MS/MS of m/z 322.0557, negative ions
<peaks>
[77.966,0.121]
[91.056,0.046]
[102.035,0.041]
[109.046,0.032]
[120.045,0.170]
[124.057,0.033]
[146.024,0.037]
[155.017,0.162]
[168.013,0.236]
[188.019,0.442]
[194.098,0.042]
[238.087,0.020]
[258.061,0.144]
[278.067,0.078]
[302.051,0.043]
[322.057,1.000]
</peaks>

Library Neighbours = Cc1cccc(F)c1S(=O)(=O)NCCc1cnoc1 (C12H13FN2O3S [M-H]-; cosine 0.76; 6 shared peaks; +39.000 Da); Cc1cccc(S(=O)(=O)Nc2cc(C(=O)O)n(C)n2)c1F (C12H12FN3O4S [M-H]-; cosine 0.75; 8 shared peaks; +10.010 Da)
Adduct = [M-H]-
Neutral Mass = 323.0628
Formula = C15H14FNO4S
Fragments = 302.051 C15H12NO4S-, 278.067 C14H13FNO2S-, 188.019 C7H7FNO2S-, 168.013 C7H6NO2S-, 155.017 C7H7O2S-, 120.045 C7H6NO-, 91.056 C7H7-, 77.966 NO2S-
Groups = carboxylic acid, sulfonamide, benzene ring, aryl fluoride
Smiles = Cc1cccc(F)c1S(=O)(=O)NCc1cccc(C(=O)O)c1
Name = 3-[(2-fluoro-6-methylbenzenesulfonamido)methyl]benzoic acid
Instrument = Bruker timsTOF Pro 2
Collision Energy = 20/40/60 eV combined
Ccs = 163.9
